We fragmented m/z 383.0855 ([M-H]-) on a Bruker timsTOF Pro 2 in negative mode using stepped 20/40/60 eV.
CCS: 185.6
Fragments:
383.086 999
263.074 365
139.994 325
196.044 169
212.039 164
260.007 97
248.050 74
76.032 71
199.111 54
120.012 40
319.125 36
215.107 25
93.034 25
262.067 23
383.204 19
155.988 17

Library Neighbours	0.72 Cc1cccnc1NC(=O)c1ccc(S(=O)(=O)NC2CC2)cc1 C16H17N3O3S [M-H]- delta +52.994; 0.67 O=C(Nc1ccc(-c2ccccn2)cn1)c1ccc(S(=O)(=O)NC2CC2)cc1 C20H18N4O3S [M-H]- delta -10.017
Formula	C15H20N4O4S2
Groups	sulfonamide, benzene ring, pyrazole
Smiles	CC(C)c1cc(NS(=O)(=O)c2ccc(S(=O)(=O)NC3CC3)cc2)[nH]n1
